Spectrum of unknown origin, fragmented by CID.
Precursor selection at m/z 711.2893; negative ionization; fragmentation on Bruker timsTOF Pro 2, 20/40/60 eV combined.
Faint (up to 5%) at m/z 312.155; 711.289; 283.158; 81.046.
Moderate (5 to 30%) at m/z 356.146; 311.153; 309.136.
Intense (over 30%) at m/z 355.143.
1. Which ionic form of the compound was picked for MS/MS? [2M-H]-
2. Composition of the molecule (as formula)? C18H20N4O4
3. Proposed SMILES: Cn1cc(C(=O)Nc2cccc(C(=O)N3CCCCC3C(=O)O)c2)cn1
